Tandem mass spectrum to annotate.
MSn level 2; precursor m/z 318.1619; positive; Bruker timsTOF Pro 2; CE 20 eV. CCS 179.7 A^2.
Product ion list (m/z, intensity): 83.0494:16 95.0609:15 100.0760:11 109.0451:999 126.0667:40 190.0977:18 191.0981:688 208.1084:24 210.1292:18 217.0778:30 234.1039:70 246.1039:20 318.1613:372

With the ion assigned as [M+H]+, the free molecule has mass 318.1619 - 1.0073 = 317.1546.
The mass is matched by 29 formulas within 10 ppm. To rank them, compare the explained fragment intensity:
C17H20FN3O2 +2.1 ppm, 100%
C10H17F2N9O +7.0 ppm, 100%
C15H25FNO3P -3.1 ppm, 94%
While C17H20FN3O2 and C10H17F2N9O explain an equal share of the peaks, the assignment goes to C17H20FN3O2 (+2.1 ppm, RDBE 9).
Interpretation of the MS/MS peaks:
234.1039 C12H13FN3O+, loss of C5H8O
217.0778 C12H10FN2O+, loss of C5H11NO
126.0667 C5H8N3O+, loss of C12H13FO
109.0451 C7H6F+, loss of C10H15N3O2; fluorobenzyl
Explained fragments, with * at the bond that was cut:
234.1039 *N(Cc1ccc(F)cc1)C(=O)c1c[nH]c(C)n1
126.0667 *N(*)C(=O)c1c[nH]c(C)n1
109.0451 *Cc1ccc(F)cc1
Matched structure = N-[(4-fluorophenyl)methyl]-2-methyl-N-(oxan-4-yl)-1H-imidazole-4-carboxamide, C17H20FN3O2, Fc1ccc(CN(C(=O)c2c[nH]c(C)n2)C2CCOCC2)cc1
